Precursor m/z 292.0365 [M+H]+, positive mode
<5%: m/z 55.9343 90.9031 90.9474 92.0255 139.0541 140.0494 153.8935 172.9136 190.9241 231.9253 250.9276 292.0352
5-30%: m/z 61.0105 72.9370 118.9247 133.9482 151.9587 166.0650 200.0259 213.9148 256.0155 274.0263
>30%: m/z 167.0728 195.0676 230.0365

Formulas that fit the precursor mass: C12H6FN3O5 (+0.3 ppm), C13H10NO5P (-1.5 ppm), C14H10ClNO4 (-2.1 ppm), C9H10ClF4NO3 (+2.4 ppm), C7H6F5N3O4 (+4.7 ppm); 28 CHNOPSFCl formulas within 5 ppm
Candidate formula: C14H10ClNO4
What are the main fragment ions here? 274.0263 C14H9ClNO3+, 256.0155 C14H7ClNO2+, 230.0365 C13H9ClNO+, 200.0259 C12H7ClN+, 195.0676 C13H9NO+, 167.0728 C12H9N+, 166.0650 C12H8N+
What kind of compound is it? Benzene and substituted derivatives / Benzoic acids and derivatives
Name: Lobenzarit
Top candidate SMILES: N(c1ccccc1C(=O)O)c1cc(Cl)ccc1C(=O)O
Instrument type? Orbitrap ID-X, MSn scans merged into one pseudo-MS2
Which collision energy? NCE 15/20/40/60 merged
